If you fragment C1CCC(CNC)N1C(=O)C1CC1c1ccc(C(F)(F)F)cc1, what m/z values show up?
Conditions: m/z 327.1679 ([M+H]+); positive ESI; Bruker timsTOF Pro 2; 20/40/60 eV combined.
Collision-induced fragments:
84.081;123
116.063;39
127.055;119
144.058;68
145.049;49
165.052;128
185.058;54
193.047;123
195.043;86
213.053;82
296.126;999
327.169;468
Ion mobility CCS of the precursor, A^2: 183.9
